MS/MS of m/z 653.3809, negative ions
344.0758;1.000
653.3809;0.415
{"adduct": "[M+Cl]-", "formula": "C36H58O8", "rdbe": "8", "instrument": "Orbitrap ID-X", "collision_energy": "NCE 20%"}
